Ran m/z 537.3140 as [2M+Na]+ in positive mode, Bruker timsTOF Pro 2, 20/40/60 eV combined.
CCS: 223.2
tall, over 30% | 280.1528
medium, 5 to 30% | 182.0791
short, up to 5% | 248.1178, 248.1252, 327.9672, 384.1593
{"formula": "C13H23NO4", "smiles": "COCC1(C(=O)O)CCCN1C(=O)CC(C)(C)C"}
